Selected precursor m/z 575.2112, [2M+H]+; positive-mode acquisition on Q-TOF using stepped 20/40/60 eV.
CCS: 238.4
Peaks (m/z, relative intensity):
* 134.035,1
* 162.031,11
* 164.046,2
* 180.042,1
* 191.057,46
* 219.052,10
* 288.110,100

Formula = C13H13N5O3
Rdbe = 10
Smiles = O=C(c1ccc2n[nH]c(=O)n2c1)N1CC(=O)N(C2CC2)C1
